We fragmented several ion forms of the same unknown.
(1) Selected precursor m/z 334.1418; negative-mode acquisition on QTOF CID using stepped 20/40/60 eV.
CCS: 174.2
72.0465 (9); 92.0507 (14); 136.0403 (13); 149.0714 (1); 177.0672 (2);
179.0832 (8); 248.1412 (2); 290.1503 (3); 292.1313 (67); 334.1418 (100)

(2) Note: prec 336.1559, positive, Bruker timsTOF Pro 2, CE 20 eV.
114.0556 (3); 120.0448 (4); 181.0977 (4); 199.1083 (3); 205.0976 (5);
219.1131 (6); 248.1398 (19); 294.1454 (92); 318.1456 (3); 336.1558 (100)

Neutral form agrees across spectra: 335.1491 from 334.1418 as [M-H]-, 335.1486 from 336.1559 as [M+H]+.
Formula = C16H21N3O5
Fragments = from the [M-H]- precursor, 292.1313 C14H18N3O4-, 179.0832 C9H11N2O2-, 136.0403 C7H6NO2-, 92.0507 C6H6N-, 72.0465 C3H6NO-
Name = 2-(N-{[4-(5-methylpyridine-3-carbonyl)morpholin-2-yl]methyl}acetamido)acetic acid
Smiles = c1ncc(C)cc1C(=O)N1CCOC(CN(CC(=O)O)C(C)=O)C1
